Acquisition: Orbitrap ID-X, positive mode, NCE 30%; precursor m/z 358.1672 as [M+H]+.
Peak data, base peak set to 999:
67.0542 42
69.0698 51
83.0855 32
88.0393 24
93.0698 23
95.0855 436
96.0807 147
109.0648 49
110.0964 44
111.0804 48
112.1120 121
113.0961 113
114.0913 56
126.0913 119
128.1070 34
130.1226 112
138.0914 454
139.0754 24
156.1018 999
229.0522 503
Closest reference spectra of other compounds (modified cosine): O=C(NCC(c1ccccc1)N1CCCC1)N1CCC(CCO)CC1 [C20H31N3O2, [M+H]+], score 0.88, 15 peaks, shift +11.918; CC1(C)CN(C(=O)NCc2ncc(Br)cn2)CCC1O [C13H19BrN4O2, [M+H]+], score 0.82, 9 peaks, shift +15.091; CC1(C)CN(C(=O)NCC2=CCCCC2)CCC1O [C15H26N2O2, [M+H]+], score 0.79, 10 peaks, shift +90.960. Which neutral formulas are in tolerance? C10H21F6N5O2 (-0.1 ppm), C18H20FN5O2 (-0.5 ppm), C10H22ClF2N9O (-1.3 ppm), C10H24FN7O4S (+1.3 ppm); 27 CHNOPSFCl formulas within 5 ppm. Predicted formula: C18H20FN5O2. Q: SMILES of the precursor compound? N#Cc1c(F)cccc1-n1ccc(NC(=O)N2CCC(CCO)CC2)n1.
